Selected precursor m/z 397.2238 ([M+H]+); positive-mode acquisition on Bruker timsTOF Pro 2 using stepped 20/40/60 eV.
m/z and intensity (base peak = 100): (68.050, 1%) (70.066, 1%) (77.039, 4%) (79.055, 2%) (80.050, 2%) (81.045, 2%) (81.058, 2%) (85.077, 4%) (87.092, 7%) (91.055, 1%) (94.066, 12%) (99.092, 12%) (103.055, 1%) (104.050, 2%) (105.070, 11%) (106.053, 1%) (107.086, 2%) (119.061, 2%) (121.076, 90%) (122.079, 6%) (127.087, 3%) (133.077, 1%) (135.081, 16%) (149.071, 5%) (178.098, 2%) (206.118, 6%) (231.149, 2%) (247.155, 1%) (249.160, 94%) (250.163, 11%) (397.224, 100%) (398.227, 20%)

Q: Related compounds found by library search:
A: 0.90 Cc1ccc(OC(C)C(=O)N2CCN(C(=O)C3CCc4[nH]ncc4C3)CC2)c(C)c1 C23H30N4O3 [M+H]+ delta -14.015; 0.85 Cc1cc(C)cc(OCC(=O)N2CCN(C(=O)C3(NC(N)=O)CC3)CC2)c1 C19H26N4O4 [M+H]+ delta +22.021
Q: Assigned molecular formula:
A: C22H28N4O3
Q: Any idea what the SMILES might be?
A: Cc1cc(C)cc(OCC(=O)N2CCN(C(=O)C3CCc4[nH]ncc4C3)CC2)c1
